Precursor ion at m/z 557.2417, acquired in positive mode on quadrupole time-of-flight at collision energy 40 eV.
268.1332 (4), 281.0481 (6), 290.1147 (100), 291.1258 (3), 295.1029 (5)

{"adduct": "[2M+Na]+", "formula": "C17H17NO2", "rdbe": "10"}
